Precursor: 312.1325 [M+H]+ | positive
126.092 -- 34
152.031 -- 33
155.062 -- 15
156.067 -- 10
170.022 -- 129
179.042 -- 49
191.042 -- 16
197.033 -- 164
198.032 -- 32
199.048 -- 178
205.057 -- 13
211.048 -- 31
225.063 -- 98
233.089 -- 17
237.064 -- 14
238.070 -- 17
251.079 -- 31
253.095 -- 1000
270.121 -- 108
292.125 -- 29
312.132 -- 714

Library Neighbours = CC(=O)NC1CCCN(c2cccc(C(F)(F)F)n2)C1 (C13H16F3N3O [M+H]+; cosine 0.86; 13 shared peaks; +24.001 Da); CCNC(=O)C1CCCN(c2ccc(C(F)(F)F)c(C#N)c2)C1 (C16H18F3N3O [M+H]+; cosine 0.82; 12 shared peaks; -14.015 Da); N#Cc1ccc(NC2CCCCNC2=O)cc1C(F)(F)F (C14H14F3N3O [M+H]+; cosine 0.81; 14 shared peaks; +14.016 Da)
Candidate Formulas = C15H16F3N3O (+2.2 ppm), C12H23ClFN3OS (+5.7 ppm), C10H17N9OS (-7.9 ppm); 36 CHNOPSFCl formulas within 10 ppm
Formula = C15H16F3N3O
Smiles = CC(=O)NC1CCN(c2ccc(C#N)c(C(F)(F)F)c2)CC1
Name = N-{1-[4-cyano-3-(trifluoromethyl)phenyl]piperidin-4-yl}acetamide
Instrument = Bruker timsTOF Pro 2
Collision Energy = stepped 20/40/60 eV
Ccs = 171.7
